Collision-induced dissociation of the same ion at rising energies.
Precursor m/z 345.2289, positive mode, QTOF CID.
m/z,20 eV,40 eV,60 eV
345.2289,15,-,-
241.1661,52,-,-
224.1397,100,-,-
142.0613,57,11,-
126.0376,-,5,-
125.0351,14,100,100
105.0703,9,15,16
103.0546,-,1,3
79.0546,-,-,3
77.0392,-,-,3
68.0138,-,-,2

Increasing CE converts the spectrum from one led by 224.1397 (C11H18N3O2+) to one led by 125.0351 (C5H5N2O2+).
{"adduct": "[M+H]+", "fragments": "241.1661 C11H21N4O2+, 224.1397 C11H18N3O2+, 142.0613 C5H8N3O2+, 125.0351 C5H5N2O2+, 105.0703 C8H9+", "formula": "C19H28N4O2", "smiles": "CCC(CC)(CNC(=O)c1cc(O)n(C)n1)NC(C)c1ccccc1", "name": "N-{2-ethyl-2-[(1-phenylethyl)amino]butyl}-5-hydroxy-1-methyl-1H-pyrazole-3-carboxamide"}
